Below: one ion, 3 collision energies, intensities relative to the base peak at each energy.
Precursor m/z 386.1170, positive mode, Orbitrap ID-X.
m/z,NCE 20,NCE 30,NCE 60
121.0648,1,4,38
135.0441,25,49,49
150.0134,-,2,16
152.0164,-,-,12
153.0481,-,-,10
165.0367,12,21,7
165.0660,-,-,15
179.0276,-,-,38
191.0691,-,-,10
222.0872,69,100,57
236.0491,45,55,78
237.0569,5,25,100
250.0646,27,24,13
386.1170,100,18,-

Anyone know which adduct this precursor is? [M+H]+. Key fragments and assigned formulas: 250.0646 C11H12N3O2S+, 236.0491 C10H10N3O2S+, 165.0367 C9H9OS+, 150.0134 C8H6OS+, 135.0441 C8H7O2+, 121.0648 C8H9O+. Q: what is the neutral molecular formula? C19H19N3O4S. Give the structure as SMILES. COc1ccc(C(=O)CSc2c(C)cnc3c2c(=O)n(C)c(=O)n3C)cc1.
